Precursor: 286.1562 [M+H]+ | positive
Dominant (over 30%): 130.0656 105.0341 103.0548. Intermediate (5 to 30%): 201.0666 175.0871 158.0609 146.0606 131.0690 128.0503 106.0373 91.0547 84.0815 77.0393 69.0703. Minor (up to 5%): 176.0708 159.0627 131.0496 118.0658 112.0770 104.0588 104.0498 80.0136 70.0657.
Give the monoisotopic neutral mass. 285.1477
Formula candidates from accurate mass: C10H25Cl2N5 (+0.8 ppm), C16H19N3O2 (+4.2 ppm), C12H25ClFNO3 (-6.2 ppm); 22 CHNOPSFCl formulas within 10 ppm
Empirical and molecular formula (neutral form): C16H19N3O2
Are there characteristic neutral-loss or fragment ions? 77.0393 = phenyl
Please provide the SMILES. CCC1CCN1C(=O)NCc1cc(-c2ccccc2)on1
Instrument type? Bruker timsTOF Pro 2
Which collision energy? 40 eV
